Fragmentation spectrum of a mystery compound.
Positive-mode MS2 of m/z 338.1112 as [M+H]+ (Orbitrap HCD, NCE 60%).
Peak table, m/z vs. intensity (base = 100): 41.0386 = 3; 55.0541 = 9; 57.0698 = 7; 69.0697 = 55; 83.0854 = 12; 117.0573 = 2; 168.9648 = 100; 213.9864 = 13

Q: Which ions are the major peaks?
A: 213.9864 C8H9BrNO+; 168.9648 C7H6Br+; 83.0854 C6H11+; 69.0697 C5H9+; 57.0698 C4H9+; 55.0541 C4H7+; 41.0386 C3H5+
Q: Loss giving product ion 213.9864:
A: C9H16
Q: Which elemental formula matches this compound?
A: C17H24BrNO
Q: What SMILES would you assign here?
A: CC1CC(NC(=O)Cc2ccc(Br)cc2)CC(C)(C)C1
